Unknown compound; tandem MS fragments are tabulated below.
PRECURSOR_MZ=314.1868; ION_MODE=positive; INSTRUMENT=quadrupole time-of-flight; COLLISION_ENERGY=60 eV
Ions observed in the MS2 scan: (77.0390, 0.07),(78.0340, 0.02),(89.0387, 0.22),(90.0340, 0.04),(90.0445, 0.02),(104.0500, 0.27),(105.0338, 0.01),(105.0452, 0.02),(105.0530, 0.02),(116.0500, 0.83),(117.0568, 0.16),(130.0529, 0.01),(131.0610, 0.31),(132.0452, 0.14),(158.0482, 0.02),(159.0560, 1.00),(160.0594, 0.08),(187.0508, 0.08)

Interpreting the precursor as [M+H]+ gives M = 314.1868 - 1.0073, i.e. 313.1795 Da.
Formula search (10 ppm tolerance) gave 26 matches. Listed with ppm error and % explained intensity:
C11H23N9S -0.6 ppm, 54%
C18H23N3O2 +1.6 ppm, 91%
C11H20FN9O +6.5 ppm, 59%
C16H22F3N3 +9.4 ppm, 54%
C13H21F2N7 -10.0 ppm, 54%
The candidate C18H23N3O2 wins on explained fragment intensity; error +1.6 ppm, RDBE 9.
Subformula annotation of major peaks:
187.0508 C10H7N2O2+, loss of C8H17N
159.0560 C9H7N2O+, loss of C9H17NO
132.0452 C8H6NO+, loss of C10H18N2O
131.0610 C8H7N2+, loss of C10H17NO2
116.0500 C8H6N+, loss of C10H18N2O2
104.0500 C7H6N+, loss of C11H18N2O2
89.0387 C7H5+, loss of C11H19N3O2
Everything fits CC(C)C1CCN(C(=O)c2cccc(-n3cc[nH]c3=O)c2)CC1, a C18H23N3O2 molecule.
